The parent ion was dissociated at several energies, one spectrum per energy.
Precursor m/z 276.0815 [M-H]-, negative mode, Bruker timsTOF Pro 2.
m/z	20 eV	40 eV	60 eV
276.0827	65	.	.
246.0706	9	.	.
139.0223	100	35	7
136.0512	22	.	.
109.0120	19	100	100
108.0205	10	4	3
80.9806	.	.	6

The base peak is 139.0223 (C7H7OS-) when the collision energy is low and 109.0120 (C6H5S-) when it is high.
Note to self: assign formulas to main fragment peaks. 139.0223 C7H7OS-; 136.0512 C6H6N3O-; 109.0120 C6H5S-
Formula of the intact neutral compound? C13H15N3O2S
Annotation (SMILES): CCn1cc(NC(=O)c2cc3c(s2)CCOC3)cn1
